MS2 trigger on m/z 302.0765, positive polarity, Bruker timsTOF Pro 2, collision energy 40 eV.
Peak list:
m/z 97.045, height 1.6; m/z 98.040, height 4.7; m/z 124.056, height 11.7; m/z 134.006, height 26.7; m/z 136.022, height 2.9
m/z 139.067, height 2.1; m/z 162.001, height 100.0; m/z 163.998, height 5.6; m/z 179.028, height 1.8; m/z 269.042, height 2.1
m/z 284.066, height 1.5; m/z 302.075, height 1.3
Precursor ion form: [M+H]+. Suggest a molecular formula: C15H12FN3OS. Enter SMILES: CC(NC(=O)c1ccc2ncsc2c1)c1cncc(F)c1.
